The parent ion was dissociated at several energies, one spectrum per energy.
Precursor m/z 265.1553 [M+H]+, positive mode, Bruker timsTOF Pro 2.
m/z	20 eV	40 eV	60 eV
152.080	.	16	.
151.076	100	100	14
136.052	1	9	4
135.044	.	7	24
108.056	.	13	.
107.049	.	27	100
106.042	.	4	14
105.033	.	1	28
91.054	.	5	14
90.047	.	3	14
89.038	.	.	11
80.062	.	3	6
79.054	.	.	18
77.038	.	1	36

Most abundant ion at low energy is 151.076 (C9H11O2+); at high energy it is 107.049 (C7H7O+).
Assign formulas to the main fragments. 151.076 C9H11O2+, 135.044 C8H7O2+, 107.049 C7H7O+, 106.042 C7H6O+, 105.033 C7H5O+, 91.054 C7H7+, 90.047 C7H6+, 89.038 C7H5+
Which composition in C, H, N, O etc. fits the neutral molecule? C14H20N2O3
Compound: 3-(cyclopropylmethyl)-1-[(3,4-dimethoxyphenyl)methyl]urea
Structure, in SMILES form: COc1ccc(CNC(=O)NCC2CC2)cc1OC
